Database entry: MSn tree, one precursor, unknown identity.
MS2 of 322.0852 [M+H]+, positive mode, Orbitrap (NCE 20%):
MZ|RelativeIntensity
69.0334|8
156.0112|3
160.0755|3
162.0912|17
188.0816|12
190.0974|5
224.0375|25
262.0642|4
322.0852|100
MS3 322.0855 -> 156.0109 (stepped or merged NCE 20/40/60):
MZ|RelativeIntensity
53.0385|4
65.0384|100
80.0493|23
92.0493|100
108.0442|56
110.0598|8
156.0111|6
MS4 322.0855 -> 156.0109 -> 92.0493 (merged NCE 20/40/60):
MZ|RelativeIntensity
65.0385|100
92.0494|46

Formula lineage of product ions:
C14H16N3O4S+ -(C8H10N2O2)-> C6H6NO2S+ -(O2S)-> C6H6N+
Formula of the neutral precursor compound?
C14H15N3O4S
Elucidated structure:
Cc1cc(NS(=O)(=O)c2ccc(NC(=O)C3CC3)cc2)no1
